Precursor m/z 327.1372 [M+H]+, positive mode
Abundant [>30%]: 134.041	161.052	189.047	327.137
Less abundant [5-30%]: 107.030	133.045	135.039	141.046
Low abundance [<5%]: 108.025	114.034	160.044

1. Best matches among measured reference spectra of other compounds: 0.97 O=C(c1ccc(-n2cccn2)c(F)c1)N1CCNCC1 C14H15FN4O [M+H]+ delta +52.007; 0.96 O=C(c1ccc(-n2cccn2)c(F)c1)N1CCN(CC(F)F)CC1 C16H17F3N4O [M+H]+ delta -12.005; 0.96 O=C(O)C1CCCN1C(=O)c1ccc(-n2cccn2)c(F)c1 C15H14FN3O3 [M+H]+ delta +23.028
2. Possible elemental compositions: C16H15FN6O (+2.4 ppm), C16H18N6S (-4.4 ppm), C10H17F3N6O3 (-4.6 ppm), C15H25ClF2OS (+5.1 ppm), C17H20F2O4 (-9.3 ppm); 53 CHNOPSFCl formulas within 10 ppm
3. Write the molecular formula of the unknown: C16H15FN6O
4. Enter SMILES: Cc1nnc2n1CCN(C(=O)c1ccc(-n3cccn3)c(F)c1)C2
5. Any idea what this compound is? 1-(2-fluoro-4-{3-methyl-5H,6H,7H,8H-[1,2,4]triazolo[4,3-a]pyrazine-7-carbonyl}phenyl)-1H-pyrazole
6. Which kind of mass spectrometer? Bruker timsTOF Pro 2
7. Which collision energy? 20/40/60 eV combined
8. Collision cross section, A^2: 181.9
